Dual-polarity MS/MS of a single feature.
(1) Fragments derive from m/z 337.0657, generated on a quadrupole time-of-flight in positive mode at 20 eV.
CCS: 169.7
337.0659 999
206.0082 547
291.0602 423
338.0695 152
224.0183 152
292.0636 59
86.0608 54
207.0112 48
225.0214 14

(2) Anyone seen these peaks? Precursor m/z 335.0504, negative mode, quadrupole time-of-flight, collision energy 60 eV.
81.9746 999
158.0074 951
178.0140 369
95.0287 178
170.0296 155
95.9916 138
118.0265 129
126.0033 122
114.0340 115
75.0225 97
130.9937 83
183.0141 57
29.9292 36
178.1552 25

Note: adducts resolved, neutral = 336.0584 from 337.0657 as [M+H]+, 336.0577 from 335.0504 as [M-H]-.
1. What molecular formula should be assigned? C15H13FN2O4S
2. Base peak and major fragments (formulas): from the [M-H]- precursor, 158.0074 C9H4NS-; 95.9916 C4H2NS-; 81.9746 C3NS-; 75.0225 C6H3-
3. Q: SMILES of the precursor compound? O=C(O)C1CN(C(=O)c2csc(-c3ccccc3F)n2)CCO1
4. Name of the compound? 4-[2-(2-fluorophenyl)-1,3-thiazole-4-carbonyl]morpholine-2-carboxylic acid
